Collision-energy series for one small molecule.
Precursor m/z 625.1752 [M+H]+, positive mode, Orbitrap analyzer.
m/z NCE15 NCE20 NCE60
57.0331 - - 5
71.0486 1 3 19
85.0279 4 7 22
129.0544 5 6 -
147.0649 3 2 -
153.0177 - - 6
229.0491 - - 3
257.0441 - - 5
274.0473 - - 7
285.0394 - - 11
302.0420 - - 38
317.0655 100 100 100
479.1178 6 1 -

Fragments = 317.0655 C16H13O7+; 302.0420 C15H10O7+; 285.0394 C15H9O6+; 85.0279 C4H5O2+; 71.0486 C4H7O+
Formula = C28H32O16
Smiles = COc1cc(-c2oc3cc(O)cc(O)c3c(=O)c2OC2OC(COC3OC(C)C(O)C(O)C3O)C(O)C(O)C2O)ccc1O
Reported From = Calendula officinalis, Ginkgo biloba, Artemisia capillaris, Nitraria retusa and 43 more
